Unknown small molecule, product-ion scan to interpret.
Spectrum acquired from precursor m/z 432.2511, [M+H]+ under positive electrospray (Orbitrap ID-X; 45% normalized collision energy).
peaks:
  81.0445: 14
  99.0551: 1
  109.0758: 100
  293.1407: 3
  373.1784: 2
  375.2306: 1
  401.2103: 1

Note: [M+H]+ assumed; M = 432.2511 - 1.0073 = 431.2438 Da.
Mass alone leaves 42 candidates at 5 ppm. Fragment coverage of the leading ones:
C24H29N7O +1.1 ppm, 100%
C21H30FN7O2 -1.6 ppm, 100%
C22H34N5O2P -2.8 ppm, 100%
C23H34ClN5O -3.2 ppm, 100%
C20H37N3O5S -3.6 ppm, 100%
Equal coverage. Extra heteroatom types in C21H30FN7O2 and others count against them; C24H29N7O stands (+1.1 ppm, RDBE 14).
Fragment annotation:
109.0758 C6H9N2+, loss of C18H21N5O
81.0445 C4H5N2+, loss of C20H25N5O
Fragment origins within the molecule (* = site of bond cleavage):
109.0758 *Cc1ccn(CC)n1
The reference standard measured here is CBP/p300-IN-3, C24H29N7O, CCN(CC)c1ccc(-c2nc3cc(C(=O)NC)ccc3n2Cc2ccn(CC)n2)cn1.
